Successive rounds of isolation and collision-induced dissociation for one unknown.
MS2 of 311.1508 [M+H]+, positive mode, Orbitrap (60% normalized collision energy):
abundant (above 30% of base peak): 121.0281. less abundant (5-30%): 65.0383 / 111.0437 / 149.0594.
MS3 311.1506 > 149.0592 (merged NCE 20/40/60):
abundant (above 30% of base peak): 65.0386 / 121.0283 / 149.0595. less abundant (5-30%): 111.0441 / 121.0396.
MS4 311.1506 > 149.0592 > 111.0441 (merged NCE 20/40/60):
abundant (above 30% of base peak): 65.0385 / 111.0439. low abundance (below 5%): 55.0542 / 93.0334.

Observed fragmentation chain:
C17H19N4O2+ -(C8H10N4)-> C9H9O2+ -(C3H2)-> C6H7O2+
Formula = C17H18N4O2
Smiles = CCOc1ccc(C(=O)Nc2nc3cccnc3n2CC)cc1
